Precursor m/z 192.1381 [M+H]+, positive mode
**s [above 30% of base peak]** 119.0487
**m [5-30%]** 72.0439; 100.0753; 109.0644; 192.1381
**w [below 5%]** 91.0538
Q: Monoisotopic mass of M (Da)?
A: 191.1310
Q: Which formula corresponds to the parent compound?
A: C12H17NO
Q: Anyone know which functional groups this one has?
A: amide, benzene ring
Q: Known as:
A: Diethyltoluamide
Q: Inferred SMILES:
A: CCN(CC)C(=O)c1cccc(C)c1
Q: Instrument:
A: Orbitrap ID-X
Q: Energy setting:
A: 30% (normalized)
